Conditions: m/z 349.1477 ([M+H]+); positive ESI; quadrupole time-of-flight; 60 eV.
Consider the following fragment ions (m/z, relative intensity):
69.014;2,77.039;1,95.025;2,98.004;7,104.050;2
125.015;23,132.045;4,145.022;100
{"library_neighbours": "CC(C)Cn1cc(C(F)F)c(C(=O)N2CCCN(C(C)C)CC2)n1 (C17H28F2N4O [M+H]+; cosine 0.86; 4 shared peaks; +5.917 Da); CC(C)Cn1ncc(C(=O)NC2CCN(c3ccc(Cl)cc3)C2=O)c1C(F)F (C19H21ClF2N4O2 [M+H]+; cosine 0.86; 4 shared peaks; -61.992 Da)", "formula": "C17H18F2N4O2", "fragments": "145.022 C5H3F2N2O+", "groups": "amide; benzene ring; pyrazole", "smiles": "CC(C)Cn1ncc(C(=O)NCc2nc3ccccc3o2)c1C(F)F"}
